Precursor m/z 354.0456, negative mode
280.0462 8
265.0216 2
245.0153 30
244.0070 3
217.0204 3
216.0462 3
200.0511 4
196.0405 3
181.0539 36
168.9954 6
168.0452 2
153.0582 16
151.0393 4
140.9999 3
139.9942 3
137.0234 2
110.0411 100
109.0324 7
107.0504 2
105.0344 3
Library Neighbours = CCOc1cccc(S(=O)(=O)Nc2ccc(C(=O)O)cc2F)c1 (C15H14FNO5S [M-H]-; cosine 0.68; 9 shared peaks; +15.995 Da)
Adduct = [M-H]-
Neutral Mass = 355.0526
Candidate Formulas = C15H14FNO6S (+0.8 ppm), C14H17Cl2F2NO3 (-7.0 ppm), C8H14F4N3O6P (-7.8 ppm); 121 CHNOPSFCl formulas within 10 ppm
Formula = C15H14FNO6S
Precursor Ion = C15H13FNO6S-
Fragments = 280.0462 C13H11FNO3S-; 151.0393 C8H7O3-; 139.9942 C6H4O2S-; 110.0411 C6H5FN-
Smiles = COc1cc(S(=O)(=O)Nc2ccccc2F)cc(C(=O)O)c1OC
Name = 5-[(2-fluorophenyl)sulfamoyl]-2,3-dimethoxybenzoic acid
Instrument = Bruker timsTOF Pro 2
Collision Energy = 40 eV
Ccs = 176.0
